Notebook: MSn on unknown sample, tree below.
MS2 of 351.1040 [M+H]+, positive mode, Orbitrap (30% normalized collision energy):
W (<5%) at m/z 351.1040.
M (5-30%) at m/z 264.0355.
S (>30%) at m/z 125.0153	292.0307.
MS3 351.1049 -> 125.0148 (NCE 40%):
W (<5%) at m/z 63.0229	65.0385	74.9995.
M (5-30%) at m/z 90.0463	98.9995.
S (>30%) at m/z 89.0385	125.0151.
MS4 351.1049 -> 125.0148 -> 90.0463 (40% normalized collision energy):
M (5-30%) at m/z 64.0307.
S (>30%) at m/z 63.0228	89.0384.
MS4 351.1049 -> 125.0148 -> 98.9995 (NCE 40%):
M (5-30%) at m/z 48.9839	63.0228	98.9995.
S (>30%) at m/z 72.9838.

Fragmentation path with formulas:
C16H20ClN4OS+ -(C9H14N4OS)-> C7H6Cl+ -(Cl)-> C7H6+
C16H20ClN4OS+ -(C9H14N4OS)-> C7H6Cl+ -(C2H2)-> C5H4Cl+
Molecular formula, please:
C16H19ClN4OS
Structure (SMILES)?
CCCNC(=O)CSc1cc(NCc2ccc(Cl)cc2)ncn1
